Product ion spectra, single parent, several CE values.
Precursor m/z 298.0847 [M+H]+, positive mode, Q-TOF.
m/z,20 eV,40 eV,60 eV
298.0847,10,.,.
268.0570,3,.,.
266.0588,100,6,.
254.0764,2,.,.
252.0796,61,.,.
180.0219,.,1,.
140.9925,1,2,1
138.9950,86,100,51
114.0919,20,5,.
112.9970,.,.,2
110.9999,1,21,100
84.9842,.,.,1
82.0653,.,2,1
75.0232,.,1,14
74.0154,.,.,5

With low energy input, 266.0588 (C13H13ClNO3+) is the prominent product ion; with high energy input, 110.9999 (C6H4Cl+) is.
Q: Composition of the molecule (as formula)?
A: C14H16ClNO4
Q: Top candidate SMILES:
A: N1(C(=O)c2ccccc2Cl)CCCC1(COC)C(=O)O
